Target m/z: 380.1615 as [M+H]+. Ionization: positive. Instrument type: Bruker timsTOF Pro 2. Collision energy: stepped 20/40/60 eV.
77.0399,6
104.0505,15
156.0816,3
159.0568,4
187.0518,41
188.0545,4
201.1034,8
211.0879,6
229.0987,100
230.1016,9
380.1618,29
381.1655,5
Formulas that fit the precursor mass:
C20H26ClNO4 (-2.1 ppm), C19H26FN3S2 (-2.6 ppm), C21H21N3O4 (+2.7 ppm), C15H30N3O2PS2 (+6.6 ppm), C10H23F2N5O8 (+7.3 ppm); 90 CHNOPSFCl formulas within 10 ppm
Predicted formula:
C21H21N3O4
Can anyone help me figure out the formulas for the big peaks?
229.0987 C13H13N2O2+; 211.0879 C13H11N2O+; 201.1034 C12H13N2O+; 187.0518 C10H7N2O2+; 159.0568 C9H7N2O+; 104.0505 C7H6N+; 77.0399 C6H5+
Unsaturation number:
13
Enter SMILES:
CCCOc1cn(-c2ccccc2)nc1C(=O)Nc1ccc2c(c1)OCCO2
Structure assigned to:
N-(2,3-dihydro-1,4-benzodioxin-6-yl)-1-phenyl-4-propoxy-1H-pyrazole-3-carboxamide
